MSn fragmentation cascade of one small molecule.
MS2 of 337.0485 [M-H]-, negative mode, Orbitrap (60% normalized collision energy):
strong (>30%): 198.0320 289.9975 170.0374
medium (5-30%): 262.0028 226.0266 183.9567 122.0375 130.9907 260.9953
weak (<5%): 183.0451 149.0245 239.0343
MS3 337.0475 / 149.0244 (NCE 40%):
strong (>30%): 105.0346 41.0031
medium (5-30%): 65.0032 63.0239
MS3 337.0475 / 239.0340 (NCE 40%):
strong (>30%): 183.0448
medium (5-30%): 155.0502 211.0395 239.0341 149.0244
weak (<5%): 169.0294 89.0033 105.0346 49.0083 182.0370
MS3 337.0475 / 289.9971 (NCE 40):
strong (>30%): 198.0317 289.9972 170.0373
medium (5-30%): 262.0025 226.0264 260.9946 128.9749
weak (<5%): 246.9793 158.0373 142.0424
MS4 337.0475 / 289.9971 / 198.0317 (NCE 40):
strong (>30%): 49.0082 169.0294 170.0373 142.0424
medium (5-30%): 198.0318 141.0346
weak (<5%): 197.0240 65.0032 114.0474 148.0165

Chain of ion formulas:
C16H14ClO6-, minus C8H9ClO3 gives C8H5O3-
C16H14ClO6-, minus C2H7ClO2 gives C14H7O4-
C16H14ClO6-, minus C2H7O gives C14H7ClO5-
1. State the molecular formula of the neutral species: C16H15ClO6
2. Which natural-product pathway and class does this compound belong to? Polyketides; Phloroglucinols
3. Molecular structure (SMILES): COc1cc(O)c(C(=O)c2c(C)cc(O)cc2OC)c(O)c1Cl
4. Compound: Griseophenone B
